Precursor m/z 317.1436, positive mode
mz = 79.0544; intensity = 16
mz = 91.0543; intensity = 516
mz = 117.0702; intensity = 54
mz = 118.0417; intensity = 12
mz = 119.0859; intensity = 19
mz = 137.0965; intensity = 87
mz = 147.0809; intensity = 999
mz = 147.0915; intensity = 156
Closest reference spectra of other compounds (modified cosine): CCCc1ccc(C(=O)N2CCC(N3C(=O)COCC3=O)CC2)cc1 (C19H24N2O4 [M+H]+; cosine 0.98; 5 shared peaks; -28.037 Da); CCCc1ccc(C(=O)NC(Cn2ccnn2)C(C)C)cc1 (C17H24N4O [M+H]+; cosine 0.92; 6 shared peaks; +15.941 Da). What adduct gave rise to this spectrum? [M+H]+. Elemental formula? C16H20N4OS. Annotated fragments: 147.0809 C10H11O+; 117.0702 C9H9+; 91.0543 C7H7+. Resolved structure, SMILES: c1cc(C(=O)N2CCN(c3cnsn3)CC2)ccc1CCC. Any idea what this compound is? 1-(4-propylbenzoyl)-4-(1,2,5-thiadiazol-3-yl)piperazine. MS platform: Orbitrap ID-X. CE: NCE 60%.
